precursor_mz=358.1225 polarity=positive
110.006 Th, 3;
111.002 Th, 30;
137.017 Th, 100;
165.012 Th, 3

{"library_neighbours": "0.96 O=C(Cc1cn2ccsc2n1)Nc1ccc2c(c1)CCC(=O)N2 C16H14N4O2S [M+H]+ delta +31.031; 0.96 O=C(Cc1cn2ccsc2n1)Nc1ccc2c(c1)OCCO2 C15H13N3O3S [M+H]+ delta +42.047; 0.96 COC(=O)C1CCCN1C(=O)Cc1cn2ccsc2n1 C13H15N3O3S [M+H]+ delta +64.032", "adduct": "[M+H]+", "neutral_mass": "357.1147", "formula": "C18H19N3O3S", "fragments": "137.017 C6H5N2S+", "smiles": "O=C(Cc1cn2ccsc2n1)Nc1cccc(OCC2CCCO2)c1", "instrument": "Bruker timsTOF Pro 2", "collision_energy": "60 eV", "ccs": "185.8"}
